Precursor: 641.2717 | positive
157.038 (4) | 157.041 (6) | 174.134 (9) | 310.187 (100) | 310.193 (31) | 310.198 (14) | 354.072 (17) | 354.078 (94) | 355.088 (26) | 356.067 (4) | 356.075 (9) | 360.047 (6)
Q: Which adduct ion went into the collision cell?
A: [2M+H]+
Q: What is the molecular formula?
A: C15H20N4O2S
Q: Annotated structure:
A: COC1CC(c2nc(C)no2)N(Cc2csc(C3CC3)n2)C1
Q: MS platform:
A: Bruker timsTOF Pro 2
Q: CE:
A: 20/40/60 eV combined
Q: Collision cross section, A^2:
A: 250.0
